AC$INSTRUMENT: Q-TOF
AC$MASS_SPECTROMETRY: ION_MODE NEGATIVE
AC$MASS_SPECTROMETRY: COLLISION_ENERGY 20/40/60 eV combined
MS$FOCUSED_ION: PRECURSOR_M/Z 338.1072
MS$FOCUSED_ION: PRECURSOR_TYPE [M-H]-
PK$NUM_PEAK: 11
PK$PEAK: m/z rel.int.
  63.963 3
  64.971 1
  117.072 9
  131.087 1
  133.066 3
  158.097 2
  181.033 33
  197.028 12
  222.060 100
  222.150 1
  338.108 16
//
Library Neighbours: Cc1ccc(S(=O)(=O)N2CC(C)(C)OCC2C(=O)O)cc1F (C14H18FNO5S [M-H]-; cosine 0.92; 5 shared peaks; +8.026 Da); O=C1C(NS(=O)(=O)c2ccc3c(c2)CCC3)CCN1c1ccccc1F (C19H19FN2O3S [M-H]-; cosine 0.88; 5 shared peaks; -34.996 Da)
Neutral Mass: 339.1140
Formula: C16H21NO5S
Fragments: 222.060 C11H12NO2S-; 181.033 C9H9O2S-; 117.072 C9H9-; 63.963 O2S-
Groups: carboxylic acid, sulfonamide, benzene ring, morpholine
Smiles: CC1(C)CN(S(=O)(=O)c2ccc(C3CC3)cc2)C(C(=O)O)CO1
Name: 4-(4-cyclopropylbenzenesulfonyl)-6,6-dimethylmorpholine-3-carboxylic acid
